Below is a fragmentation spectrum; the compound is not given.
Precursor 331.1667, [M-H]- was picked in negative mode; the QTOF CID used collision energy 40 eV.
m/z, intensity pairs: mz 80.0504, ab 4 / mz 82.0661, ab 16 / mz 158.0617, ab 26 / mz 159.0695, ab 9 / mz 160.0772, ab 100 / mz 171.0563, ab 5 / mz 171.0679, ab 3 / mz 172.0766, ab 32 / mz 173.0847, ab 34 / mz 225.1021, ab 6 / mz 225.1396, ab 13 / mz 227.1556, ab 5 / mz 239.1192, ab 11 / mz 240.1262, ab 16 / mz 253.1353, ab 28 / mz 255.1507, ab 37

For [M-H]- the neutral molecule weighs 331.1667 + 1.0073 = 332.1740.
formula_candidates=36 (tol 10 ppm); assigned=C18H24N2O4; error=+1.1 ppm; rdbe=8
Going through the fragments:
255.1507 C16H19N2O-, loss of C2H4O3
253.1353 C16H17N2O-, loss of C2H6O3
239.1192 C15H15N2O-, loss of C3H8O3
225.1396 C15H17N2-, loss of C3H6O4
173.0847 C11H11NO-, loss of C7H12NO3
172.0766 C11H10NO-, loss of C7H13NO3
160.0772 C10H10NO-, loss of C8H13NO3
158.0617 C10H8NO-, loss of C8H15NO3
82.0661 C5H8N-, loss of C13H15NO4
Substructure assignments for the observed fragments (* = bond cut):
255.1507 *CC1(*)CCCN1Cc1ccc2c(c1)CCC(=O)N2C
253.1353 *CC1(*)CCCN1Cc1ccc2c(c1)CCC(=O)N2C
239.1192 *C1(*)CCCN1Cc1ccc2c(c1)CCC(=O)N2C
173.0847 *Cc1ccc2c(c1)CCC(=O)N2C
ID: C1(=O)CCc2cc(CN3CCCC3(COC)C(=O)O)ccc2N1C  FORMULA: C18H24N2O4
